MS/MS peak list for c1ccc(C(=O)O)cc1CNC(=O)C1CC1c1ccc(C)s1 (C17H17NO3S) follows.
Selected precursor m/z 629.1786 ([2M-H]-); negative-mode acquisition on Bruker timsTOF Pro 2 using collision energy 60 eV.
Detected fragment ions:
- MINOR (below 5%): 132.0449 135.0254 180.0495
- MODERATE (5-30%): 179.0408 236.1073 165.0371 172.0767 96.0033 97.0109 104.0494
- MAJOR (above 30% of base peak): 137.0426 314.0844 270.0952
